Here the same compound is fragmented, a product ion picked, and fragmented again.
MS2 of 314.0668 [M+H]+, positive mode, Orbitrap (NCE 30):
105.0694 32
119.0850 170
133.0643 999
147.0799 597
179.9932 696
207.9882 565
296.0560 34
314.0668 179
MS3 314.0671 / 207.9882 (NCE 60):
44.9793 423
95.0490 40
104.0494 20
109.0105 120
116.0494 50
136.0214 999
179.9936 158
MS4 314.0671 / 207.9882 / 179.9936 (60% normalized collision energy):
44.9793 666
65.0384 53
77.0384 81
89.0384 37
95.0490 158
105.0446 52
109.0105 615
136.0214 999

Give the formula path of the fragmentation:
C17H16NOS2+, minus C8H10 gives C9H6NOS2+, minus CO gives C8H6NS2+
FORMULA	C17H15NOS2
SMILES	Cc1ccc(C(=O)CSc2nc3ccccc3s2)c(C)c1
